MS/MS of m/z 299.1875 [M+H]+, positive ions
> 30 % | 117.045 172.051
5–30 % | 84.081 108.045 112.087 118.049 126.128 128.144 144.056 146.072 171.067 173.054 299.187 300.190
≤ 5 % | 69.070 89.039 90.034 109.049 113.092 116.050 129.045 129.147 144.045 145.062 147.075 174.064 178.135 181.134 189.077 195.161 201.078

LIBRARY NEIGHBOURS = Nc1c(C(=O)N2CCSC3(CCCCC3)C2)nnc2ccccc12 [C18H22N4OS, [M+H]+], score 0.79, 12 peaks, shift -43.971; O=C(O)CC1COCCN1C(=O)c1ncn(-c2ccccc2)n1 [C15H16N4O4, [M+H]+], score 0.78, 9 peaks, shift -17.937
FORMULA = C17H22N4O
GROUPS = amide, benzene ring
SMILES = CCC1CCCCCN1C(=O)c1nnc2ccccc2c1N
INSTRUMENT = Bruker timsTOF Pro 2
COLLISION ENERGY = 40 eV
CCS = 172.2
